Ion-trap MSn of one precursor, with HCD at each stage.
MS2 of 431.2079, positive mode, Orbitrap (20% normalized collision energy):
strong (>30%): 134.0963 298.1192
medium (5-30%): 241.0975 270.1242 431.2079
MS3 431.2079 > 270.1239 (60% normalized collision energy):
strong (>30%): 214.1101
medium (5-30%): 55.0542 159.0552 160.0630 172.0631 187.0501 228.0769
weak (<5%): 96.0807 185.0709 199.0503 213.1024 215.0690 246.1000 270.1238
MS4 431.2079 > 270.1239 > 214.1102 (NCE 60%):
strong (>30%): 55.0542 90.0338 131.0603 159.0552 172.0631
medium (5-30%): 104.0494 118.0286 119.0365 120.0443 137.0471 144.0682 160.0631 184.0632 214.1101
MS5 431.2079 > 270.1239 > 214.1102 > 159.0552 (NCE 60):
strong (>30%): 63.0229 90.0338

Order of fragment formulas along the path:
C25H27N4O3+ -(C10H11NO)-> C15H16N3O2+ -(C2H2NO)-> C13H14N2O+ -(C4H7)-> C9H7N2O+
1. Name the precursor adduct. [M+H]+
2. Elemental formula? C25H26N4O3
3. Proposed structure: O=C(NCC(=O)N1CCc2ccccc2C1)c1ccc2c(=O)n3c(nc2c1)CCCCC3
